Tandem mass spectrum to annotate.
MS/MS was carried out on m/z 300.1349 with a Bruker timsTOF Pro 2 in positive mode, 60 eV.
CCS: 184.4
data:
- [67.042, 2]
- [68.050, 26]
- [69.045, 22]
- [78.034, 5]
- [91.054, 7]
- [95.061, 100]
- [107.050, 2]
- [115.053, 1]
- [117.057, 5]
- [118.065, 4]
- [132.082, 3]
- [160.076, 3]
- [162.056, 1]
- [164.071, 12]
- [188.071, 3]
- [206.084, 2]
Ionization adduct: [M+H]+
Dominant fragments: 95.061 C5H7N2+, 69.045 C3H5N2+, 68.050 C4H6N+
Ion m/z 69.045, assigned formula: C3H5N2+
Loss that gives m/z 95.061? C11H11NO3
Diagnostic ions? 91.054 = benzyl/tropylium
Molecular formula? C16H17N3O3
Translate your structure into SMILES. CN1C(=O)CCc2cc(C(=O)OCCc3cn[nH]c3)ccc21
